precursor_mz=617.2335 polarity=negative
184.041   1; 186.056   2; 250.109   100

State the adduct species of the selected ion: [2M-H]-
Empirical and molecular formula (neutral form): C15H19NO6
Structure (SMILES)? COC1CN(C(=O)c2cccc(OCC(=O)O)c2)CC1OC
Which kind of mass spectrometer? Bruker timsTOF Pro 2
CE: 60 eV
CCS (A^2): 230.0
